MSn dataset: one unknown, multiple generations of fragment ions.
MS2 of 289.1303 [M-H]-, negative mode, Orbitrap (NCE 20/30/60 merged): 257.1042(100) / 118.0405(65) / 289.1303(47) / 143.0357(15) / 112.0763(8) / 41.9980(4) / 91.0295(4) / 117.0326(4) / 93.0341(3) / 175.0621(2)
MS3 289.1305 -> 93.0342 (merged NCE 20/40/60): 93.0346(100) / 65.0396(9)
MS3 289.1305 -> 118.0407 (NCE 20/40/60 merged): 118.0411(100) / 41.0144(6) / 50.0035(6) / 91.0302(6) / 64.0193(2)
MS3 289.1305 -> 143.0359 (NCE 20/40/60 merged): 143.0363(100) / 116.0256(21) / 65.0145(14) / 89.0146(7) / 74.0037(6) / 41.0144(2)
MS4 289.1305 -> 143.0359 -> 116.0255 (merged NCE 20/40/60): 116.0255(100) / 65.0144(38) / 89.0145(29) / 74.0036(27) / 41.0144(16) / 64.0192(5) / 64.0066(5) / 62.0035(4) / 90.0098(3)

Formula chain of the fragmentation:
C14H17N4O3- -(C8H12N4O2)-> C6H5O-
C14H17N4O3- -(C8H13NO3)-> C6H4N3-
C14H17N4O3- -(C7H14O3)-> C7H3N4- -(CHN)-> C6H2N3-
formula: C14H18N4O3
smiles: COC(=O)C(C)(C)CCNC(=O)c1ccnc2nc[nH]c12
